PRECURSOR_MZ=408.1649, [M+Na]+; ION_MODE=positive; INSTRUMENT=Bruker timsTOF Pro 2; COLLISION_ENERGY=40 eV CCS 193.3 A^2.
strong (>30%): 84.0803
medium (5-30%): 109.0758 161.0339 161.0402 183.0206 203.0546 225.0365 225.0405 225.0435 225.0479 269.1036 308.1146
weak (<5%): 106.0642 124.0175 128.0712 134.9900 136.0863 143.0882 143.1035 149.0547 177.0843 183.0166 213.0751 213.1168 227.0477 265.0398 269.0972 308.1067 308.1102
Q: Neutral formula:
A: C19H23N5O4
Q: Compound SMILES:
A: CC(C)(C)OC(=O)NC1(c2noc(-c3cccc4[nH]c(=O)[nH]c34)n2)CCCC1
